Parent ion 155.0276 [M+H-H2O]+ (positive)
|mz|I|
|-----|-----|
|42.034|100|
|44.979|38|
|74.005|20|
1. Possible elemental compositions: C4H2F2N6 (-0.1 ppm), C6H8N2O2S (+1.4 ppm), C5H10ClFO3 (+3.7 ppm), C4H10FO4P (+4.7 ppm)
2. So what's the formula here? C6H8N2O2S
3. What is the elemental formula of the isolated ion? C6H7N2OS+
4. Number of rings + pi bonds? 4
5. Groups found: carboxylic acid
6. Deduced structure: CNc1snc(C)c1C(=O)O
7. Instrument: Orbitrap ID-X
8. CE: NCE 60%
